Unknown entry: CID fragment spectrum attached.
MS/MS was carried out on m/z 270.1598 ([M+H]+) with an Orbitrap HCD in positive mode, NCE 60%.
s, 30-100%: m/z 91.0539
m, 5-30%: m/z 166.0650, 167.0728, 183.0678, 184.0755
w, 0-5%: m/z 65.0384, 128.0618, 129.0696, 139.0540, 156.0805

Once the [M+H]+ adduct is accounted for, M = 270.1598 - 1.0073 = 269.1525 Da.
Q: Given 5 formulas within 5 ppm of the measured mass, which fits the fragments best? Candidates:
C16H19N3O -1.1 ppm, 100%
C8H23N5O3S +1.3 ppm, 0%
C8H21ClFN7 -2.1 ppm, 11%
C11H19F4N3 +3.8 ppm, 0%
C9H16FN9 +4.7 ppm, 89%
Anyone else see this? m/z 184.0755 fits C12H10NO+ from C16H19N3O but nothing from C9H16FN9.
Fragments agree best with C16H19N3O, which has 9 rings plus double bonds and a -1.1 ppm error.
Product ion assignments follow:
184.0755 C12H10NO+, loss of C4H10N2
183.0678 C12H9NO+, loss of C4H11N2
167.0728 C12H9N+, loss of C4H11N2O
166.0650 C12H8N+, loss of C4H12N2O
91.0539 C7H7+, loss of C9H13N3O; benzyl/tropylium
Hence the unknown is O=C(c1cccn1Cc1ccccc1)N1CCNCC1, corresponding to C16H19N3O.
Isomers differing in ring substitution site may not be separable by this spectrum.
